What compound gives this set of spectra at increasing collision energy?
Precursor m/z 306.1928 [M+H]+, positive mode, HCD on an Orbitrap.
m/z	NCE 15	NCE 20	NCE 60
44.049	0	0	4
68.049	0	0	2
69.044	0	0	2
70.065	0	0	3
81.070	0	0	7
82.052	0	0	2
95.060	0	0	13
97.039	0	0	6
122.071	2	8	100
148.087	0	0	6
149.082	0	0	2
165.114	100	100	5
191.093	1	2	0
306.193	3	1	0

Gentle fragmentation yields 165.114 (C8H13N4+) as the main ion, while stronger fragmentation makes 122.071 (C6H8N3+) the main ion.
- MS2 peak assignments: 165.114 C8H13N4+, 122.071 C6H8N3+, 95.060 C5H7N2+
- What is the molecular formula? C15H23N5O2
- What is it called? 4-(pyrazin-2-yl)-N-[(1r,4r)-4-hydroxycyclohexyl]piperazine-1-carboxamide
- Best-matching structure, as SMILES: O=C(NC1CCC(O)CC1)N1CCN(c2cnccn2)CC1
